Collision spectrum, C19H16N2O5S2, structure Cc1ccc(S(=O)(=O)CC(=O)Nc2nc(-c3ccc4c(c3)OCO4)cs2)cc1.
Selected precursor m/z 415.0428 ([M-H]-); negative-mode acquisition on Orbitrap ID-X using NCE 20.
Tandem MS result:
intense: 169.0321 [C8H9O2S-]
moderate: 195.0113 [C9H7O3S-] 219.0227 [C10H7N2O2S-] 415.0423 [C19H15N2O5S2-]
